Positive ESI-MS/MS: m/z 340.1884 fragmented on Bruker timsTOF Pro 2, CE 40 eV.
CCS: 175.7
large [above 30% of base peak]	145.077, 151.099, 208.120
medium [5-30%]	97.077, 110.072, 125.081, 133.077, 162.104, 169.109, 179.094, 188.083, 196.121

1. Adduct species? [M+H]+
2. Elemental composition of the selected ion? C17H22N7O+
3. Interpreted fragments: 208.120 C9H14N5O+, 151.099 C7H11N4+, 145.077 C9H9N2+
4. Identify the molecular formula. C17H21N7O
5. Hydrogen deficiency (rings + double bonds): 11
6. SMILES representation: c1ccc2[nH]c(CCNC(=O)C3Cn4c(C)nnc4CN3C)nc2c1
